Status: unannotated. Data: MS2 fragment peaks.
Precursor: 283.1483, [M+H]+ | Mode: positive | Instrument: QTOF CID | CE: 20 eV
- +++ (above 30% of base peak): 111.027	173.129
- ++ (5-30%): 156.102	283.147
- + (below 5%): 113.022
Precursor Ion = C14H23N2O2S+
Formula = C14H22N2O2S
Rdbe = 5
Groups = amide, secondary amine, thiophene
Smiles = CC(NCC1CCC(C(=O)N(C)C)O1)c1cccs1
